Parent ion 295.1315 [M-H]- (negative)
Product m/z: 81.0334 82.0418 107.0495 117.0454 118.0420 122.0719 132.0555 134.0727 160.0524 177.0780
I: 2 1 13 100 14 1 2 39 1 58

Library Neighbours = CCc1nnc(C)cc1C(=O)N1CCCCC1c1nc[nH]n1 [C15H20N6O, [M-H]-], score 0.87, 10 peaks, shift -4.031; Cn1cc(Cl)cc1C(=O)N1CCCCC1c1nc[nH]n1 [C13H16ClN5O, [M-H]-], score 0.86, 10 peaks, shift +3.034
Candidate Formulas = C15H16N6O (+0.7 ppm), C12H25FN2OS2 (-1.5 ppm), C14H20F4O2 (-3.9 ppm), C13H26FO2PS (+4.3 ppm), C9H21ClN6O3 (+8.1 ppm); 30 CHNOPSFCl formulas within 10 ppm
Formula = C15H16N6O
Rdbe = 11
Smiles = n1cc(C(=O)N2CCCCC2c2nc[nH]n2)n2ccccc12
Name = 1-{imidazo[1,2-a]pyridine-3-carbonyl}-2-(1H-1,2,4-triazol-3-yl)piperidine
Instrument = Bruker timsTOF Pro 2
Collision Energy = 40 eV
Ccs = 168.3
